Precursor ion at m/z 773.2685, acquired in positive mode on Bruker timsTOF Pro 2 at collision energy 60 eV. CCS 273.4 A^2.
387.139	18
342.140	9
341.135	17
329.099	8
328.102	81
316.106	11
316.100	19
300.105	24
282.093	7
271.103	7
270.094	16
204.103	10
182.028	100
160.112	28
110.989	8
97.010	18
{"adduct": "[2M+H]+", "formula": "C20H22N2O4S", "precursor_ion": "C40H45N4O8S2+", "smiles": "CC(=O)NCc1ccc(C(=O)N2CCC(C(=O)O)(c3ccccc3)CC2)s1"}
